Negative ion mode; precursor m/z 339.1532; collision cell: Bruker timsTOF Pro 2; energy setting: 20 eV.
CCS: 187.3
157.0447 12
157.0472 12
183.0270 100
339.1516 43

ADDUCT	[M-H]-
NEUTRAL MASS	340.1598
CANDIDATE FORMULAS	C10H22F2N8OS (-0.2 ppm), C17H22F2N2O3 (+1.8 ppm), C14H26F2N2O3S (-8.1 ppm); 45 CHNOPSFCl formulas within 10 ppm
FORMULA	C17H22F2N2O3
GROUPS	amide, benzene ring, piperazine
SMILES	CC(C)C(=O)N1CCN(C(=O)Cc2cccc(OC(F)F)c2)CC1
